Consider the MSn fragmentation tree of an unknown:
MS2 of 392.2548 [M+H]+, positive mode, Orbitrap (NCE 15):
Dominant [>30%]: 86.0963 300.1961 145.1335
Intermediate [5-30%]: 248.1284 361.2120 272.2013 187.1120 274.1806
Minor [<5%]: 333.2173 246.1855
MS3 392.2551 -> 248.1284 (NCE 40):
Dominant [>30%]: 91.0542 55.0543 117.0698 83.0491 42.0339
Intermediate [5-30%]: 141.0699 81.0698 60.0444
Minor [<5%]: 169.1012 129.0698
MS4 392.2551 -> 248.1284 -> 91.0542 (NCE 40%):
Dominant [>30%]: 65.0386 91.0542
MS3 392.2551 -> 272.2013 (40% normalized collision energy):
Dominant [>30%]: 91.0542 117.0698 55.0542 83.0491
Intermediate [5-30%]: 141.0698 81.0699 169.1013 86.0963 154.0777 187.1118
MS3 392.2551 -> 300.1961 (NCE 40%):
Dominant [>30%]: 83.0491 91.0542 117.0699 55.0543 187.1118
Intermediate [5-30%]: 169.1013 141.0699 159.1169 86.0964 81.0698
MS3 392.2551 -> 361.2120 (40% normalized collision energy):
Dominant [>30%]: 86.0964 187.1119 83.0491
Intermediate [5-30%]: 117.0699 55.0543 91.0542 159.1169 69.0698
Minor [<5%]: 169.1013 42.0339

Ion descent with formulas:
C21H34N3O4+ -(C7H16N2O)-> C14H18NO3+ -(C7H11NO3)-> C7H7+
C21H34N3O4+ -(C3H8N2O3)-> C18H26NO+
C21H34N3O4+ -(C2H8N2O2)-> C19H26NO2+
C21H34N3O4+ -(CH5N)-> C20H29N2O4+
formula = C21H33N3O4
smiles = CNC(=O)C(NC(=O)C(CCCc1ccccc1)C(C)N(O)C=O)C(C)(C)C
